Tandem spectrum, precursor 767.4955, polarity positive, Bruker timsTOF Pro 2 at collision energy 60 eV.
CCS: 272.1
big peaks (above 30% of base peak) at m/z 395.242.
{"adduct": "[2M+Na]+", "neutral_mass": "372.2525", "formula": "C21H32N4O2", "precursor_ion": "C42H64N8NaO4+", "fragments": "395.242 C21H32N4NaO2+"}
